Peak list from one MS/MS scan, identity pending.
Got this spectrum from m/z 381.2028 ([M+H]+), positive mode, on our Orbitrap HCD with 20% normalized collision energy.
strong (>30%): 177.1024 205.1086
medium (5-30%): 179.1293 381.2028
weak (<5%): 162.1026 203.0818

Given [M+H]+, one obtains M = 381.2028 - 1.0073 = 380.1955 Da.
Within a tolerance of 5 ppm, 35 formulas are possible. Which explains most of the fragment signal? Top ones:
C20H24N6O2 -1.4 ppm, 100%
C11H26FN10O2P -1.7 ppm, 100%
C17H25FN6O3 -4.5 ppm, 100%
Tie-break: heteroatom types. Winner C20H24N6O2 (-1.4 ppm, RDBE 12); runner-up C17H25FN6O3 needs more element kinds.
Candidate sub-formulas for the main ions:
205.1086 C10H13N4O+, loss of C10H12N2O
203.0818 C11H11N2O2+, loss of C9H14N4
179.1293 C9H15N4+, loss of C11H10N2O2
177.1024 C10H13N2O+, loss of C10H12N4O
162.1026 C9H12N3+, loss of C11H13N3O2
Which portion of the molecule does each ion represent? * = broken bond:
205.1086 *C(=O)NC1CCCN(c2ncccn2)C1
203.0818 *C(=O)Nc1ccccc1N1CCCC1=O
179.1293 *NC1CCCN(c2ncccn2)C1
177.1024 *Nc1ccccc1N1CCCC1=O
Annotation: O=C(Nc1ccccc1N1CCCC1=O)NC1CCCN(c2ncccn2)C1, C20H24N6O2
